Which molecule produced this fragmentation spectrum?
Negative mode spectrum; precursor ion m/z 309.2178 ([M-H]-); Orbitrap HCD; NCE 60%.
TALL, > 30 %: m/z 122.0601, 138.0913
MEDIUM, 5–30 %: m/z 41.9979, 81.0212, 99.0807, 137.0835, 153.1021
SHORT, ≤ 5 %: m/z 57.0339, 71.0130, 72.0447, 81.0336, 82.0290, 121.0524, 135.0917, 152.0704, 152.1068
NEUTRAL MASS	310.2256
PRECURSOR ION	C17H29N2O3-
FRAGMENTS	138.0913 C8H12NO-; 122.0601 C7H8NO-; 81.0212 C4H3NO-
DIAGNOSTIC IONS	41.9979 = cyanate
FORMULA	C17H30N2O3
RDBE	4
GROUPS	amide, ketone, alcohol
SMILES	CCCCCC(O)CCC(=O)NNC1=CC(=O)CC(C)(C)C1
